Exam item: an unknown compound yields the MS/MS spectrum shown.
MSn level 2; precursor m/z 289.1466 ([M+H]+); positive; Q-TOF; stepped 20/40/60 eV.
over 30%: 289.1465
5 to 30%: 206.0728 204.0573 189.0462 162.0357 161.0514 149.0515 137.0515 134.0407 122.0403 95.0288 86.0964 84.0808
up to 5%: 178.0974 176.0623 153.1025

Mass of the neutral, [M+H]+ basis: 289.1466 - 1.0073 = 288.1393 Da
10 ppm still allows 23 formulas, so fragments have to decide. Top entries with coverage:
C7H19ClF2N8 +1.4 ppm, 55%
C15H17FN4O +2.4 ppm, 96%
C13H22FN2O2P -3.4 ppm, 53%
C8H14F2N10 +7.7 ppm, 54%
Note: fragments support C15H17FN4O best. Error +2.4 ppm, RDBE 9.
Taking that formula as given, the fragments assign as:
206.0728 C10H9FN3O+, loss of C5H9N
204.0573 C10H7FN3O+, loss of C5H11N
189.0462 C10H6FN2O+, loss of C5H12N2
161.0514 C9H6FN2+, loss of C6H12N2O
84.0808 C5H10N+, loss of C10H8FN3O
Bond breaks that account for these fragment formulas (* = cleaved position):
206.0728 *C(=O)c1cnn(-c2ccccc2F)c1N
204.0573 *C(=O)c1cnn(-c2ccccc2F)c1N
189.0462 *C(=O)c1cnn(-c2ccccc2F)c1*
161.0514 *c1cnn(-c2ccccc2F)c1*
The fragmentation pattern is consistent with CC1CCN(C(=O)c2cnn(-c3ccccc3F)c2N)C1, formula C15H17FN4O.
